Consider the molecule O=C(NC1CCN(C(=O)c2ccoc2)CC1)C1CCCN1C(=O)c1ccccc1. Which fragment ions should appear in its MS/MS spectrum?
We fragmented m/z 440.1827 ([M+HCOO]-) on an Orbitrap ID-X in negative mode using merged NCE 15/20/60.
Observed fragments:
<pre>
#1 (41.9980, 4) <CNO->
#2 (44.9977, 95)
#3 (110.0243, 2) <C5H4NO2->
#4 (120.0448, 3) <C7H6NO->
#5 (146.0605, 7) <C9H8NO->
#6 (172.0396, 4) <C10H6NO2->
#7 (394.1774, 100) <C22H24N3O4->
</pre>
